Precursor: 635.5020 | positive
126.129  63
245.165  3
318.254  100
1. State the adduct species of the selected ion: [2M+H]+
2. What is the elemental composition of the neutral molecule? C19H31N3O
3. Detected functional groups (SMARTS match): amide, tertiary amine, aniline nitrogen, benzene ring, piperidine
4. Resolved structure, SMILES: C(C)N(CC)C(=O)c1ccc(NCC2CCN(CC)CC2)cc1
5. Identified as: N,N-diethyl-4-{[(1-ethylpiperidin-4-yl)methyl]amino}benzamide
6. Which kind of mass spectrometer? Bruker timsTOF Pro 2
7. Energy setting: 40 eV
8. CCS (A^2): 261.4
